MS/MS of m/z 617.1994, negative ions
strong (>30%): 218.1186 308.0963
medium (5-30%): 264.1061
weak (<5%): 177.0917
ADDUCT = [2M-H]-
FORMULA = C15H19NO4S
SMILES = COc1cccc(CCC(=O)NC2(C(=O)O)CCSC2)c1
INSTRUMENT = Bruker timsTOF Pro 2
COLLISION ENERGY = stepped 20/40/60 eV
CCS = 238.3
